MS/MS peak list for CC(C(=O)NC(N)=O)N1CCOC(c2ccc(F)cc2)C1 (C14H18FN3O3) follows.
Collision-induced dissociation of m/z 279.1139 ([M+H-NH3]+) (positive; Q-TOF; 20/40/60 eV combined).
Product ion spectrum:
70.065 13
88.076 22
101.039 13
109.046 27
133.046 17
135.048 24
146.041 54
148.057 55
150.072 100
164.051 21
164.088 17
181.090 80
208.114 68
251.119 29
279.114 54
Collision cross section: 163.0
